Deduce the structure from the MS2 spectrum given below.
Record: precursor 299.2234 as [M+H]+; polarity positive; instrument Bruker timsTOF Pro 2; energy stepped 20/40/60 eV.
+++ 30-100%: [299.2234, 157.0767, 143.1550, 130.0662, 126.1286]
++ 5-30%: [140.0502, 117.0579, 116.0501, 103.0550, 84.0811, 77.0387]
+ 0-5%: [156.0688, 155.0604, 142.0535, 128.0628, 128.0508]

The [M+H]+ assignment implies a neutral mass of 299.2234 - 1.0073 = 298.2161 Da.
Against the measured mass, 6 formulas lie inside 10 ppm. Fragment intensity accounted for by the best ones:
C18H26N4 +1.3 ppm, 100%
C15H27FN4O -2.6 ppm, 49%
C8H24F2N10 +2.6 ppm, 77%
C17H31ClN2 -4.9 ppm, 45%
C18H26N4 was retained as the molecular formula: +1.3 ppm, RDBE 8, best fragment agreement.
Assign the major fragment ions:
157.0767 C10H9N2+, loss of C8H18N2
143.1550 C8H19N2+, loss of C10H8N2
142.0535 C9H6N2+, loss of C9H21N2
140.0502 C10H6N+, loss of C8H21N3
126.1286 C8H16N+, loss of C10H11N3
84.0811 C5H10N+, loss of C13H17N3; tetrahydropyridinium (piperidine type)
77.0387 C6H5+, loss of C12H22N4; phenyl
The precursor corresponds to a C18H26N4 species with structure CC(C)N1CCC(NCc2c[nH]nc2-c2ccccc2)CC1.
Be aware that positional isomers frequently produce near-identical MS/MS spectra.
